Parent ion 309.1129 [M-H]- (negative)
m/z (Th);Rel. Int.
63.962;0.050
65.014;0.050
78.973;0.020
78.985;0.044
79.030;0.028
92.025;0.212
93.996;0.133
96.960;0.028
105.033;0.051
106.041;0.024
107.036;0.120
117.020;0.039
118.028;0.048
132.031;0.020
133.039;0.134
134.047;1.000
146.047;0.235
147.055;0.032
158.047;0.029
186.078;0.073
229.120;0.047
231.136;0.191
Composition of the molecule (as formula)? C12H18N6O2S
Fragment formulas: 231.136 C11H15N6-; 146.047 C6H4N5-; 134.047 C5H4N5-; 133.039 C5H3N5-; 93.996 CH4NO2S-
Present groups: sulfonamide; piperidine; pyrazole; pyrimidine
In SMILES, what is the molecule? n1cc2c(NCC3CCN(S(C)(=O)=O)CC3)ncnc2[nH]1
Which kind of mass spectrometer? Orbitrap ID-X
Energy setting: 60% (normalized)
